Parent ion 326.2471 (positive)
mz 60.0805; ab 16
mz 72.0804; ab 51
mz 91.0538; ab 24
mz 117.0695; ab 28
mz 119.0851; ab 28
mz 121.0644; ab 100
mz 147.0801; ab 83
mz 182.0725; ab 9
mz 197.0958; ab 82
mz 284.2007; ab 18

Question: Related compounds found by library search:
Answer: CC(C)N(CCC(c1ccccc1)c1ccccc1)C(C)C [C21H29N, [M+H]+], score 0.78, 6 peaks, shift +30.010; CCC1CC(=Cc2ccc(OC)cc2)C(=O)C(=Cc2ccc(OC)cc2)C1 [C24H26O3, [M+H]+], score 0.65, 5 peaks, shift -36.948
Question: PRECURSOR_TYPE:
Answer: [M+H]+
Question: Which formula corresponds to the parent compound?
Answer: C22H31NO
Question: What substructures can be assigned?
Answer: phenol; tertiary amine; benzene ring
Question: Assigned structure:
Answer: C(CC(c1ccccc1)c1cc(C)ccc1O)N(C(C)C)C(C)C
Question: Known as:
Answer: tolterodine
Question: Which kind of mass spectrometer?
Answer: Orbitrap ID-X
Question: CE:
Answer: 45% (normalized)
